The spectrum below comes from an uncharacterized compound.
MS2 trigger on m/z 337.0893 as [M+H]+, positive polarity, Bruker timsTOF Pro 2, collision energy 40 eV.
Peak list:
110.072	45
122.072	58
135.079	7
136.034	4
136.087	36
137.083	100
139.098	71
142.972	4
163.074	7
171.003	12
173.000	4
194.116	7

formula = C15H17ClN4OS
groups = amide; thioether; benzene ring; aryl chloride
smiles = CC(Sc1ccc(Cl)cc1)C(=O)NCc1nnc2n1CCC2
